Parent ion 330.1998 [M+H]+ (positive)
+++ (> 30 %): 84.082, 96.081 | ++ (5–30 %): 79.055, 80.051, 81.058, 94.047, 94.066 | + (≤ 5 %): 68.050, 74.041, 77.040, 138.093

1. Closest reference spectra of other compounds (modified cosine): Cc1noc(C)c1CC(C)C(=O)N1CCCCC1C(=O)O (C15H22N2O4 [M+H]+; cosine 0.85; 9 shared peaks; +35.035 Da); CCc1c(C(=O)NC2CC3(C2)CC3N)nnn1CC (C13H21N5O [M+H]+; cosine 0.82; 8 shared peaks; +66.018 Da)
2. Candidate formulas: C16H25F2N3O2 (+3.2 ppm), C10H27N5O7 (+4.5 ppm), C18H32ClNS (-5.7 ppm); 23 CHNOPSFCl formulas within 10 ppm
3. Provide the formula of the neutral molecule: C16H25F2N3O2
4. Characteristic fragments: 84.082 = tetrahydropyridinium (piperidine type)
5. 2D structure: CC(C)(C)c1cnc(CN2CCCCC2C(=O)NCC(F)F)o1
6. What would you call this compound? (2S)-1-[(5-tert-butyl-1,3-oxazol-2-yl)methyl]-N-(2,2-difluoroethyl)piperidine-2-carboxamide
7. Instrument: Bruker timsTOF Pro 2
8. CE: 60 eV
9. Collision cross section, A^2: 180.5
